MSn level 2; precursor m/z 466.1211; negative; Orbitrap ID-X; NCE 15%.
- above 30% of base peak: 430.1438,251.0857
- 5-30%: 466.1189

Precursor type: [M+Cl]-. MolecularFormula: C21H25N3O5S. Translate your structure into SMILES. COc1cc(NC(=O)N2CC3CC2CC3NS(=O)(=O)c2ccccc2)cc(OC)c1.
